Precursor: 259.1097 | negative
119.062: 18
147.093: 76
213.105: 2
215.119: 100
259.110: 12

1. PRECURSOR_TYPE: [M-H]-
2. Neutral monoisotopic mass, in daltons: 260.1161
3. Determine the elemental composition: C14H16N2O3
4. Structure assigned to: 1-[(5,6,7,8-tetrahydroquinolin-3-yl)carbamoyl]cyclopropane-1-carboxylic acid
5. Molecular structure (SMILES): C(=O)(Nc1cnc2c(c1)CCCC2)C1(C(=O)O)CC1
6. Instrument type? Bruker timsTOF Pro 2
7. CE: stepped 20/40/60 eV
8. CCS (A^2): 167.2
